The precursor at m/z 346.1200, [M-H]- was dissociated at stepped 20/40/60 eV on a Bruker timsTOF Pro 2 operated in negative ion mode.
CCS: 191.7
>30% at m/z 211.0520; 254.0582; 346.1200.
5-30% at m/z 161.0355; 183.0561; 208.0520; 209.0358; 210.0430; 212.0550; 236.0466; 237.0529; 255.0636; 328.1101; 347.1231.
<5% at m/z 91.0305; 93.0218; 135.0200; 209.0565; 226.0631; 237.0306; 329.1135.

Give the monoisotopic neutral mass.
347.1270
What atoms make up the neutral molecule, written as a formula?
C20H17N3O3
Formula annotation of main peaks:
328.1101 C20H14N3O2-, 254.0582 C13H8N3O3-, 211.0520 C12H7N2O2-
Determine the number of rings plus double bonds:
14
Enter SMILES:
NC(=O)c1ccccc1NC(=O)c1ccc(OCc2ccccc2)nc1
